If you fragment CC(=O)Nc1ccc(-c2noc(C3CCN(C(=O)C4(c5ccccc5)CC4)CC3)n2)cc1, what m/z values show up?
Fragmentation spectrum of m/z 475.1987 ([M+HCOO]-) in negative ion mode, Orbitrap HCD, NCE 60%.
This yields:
44.998	12
158.035	100
173.059	47
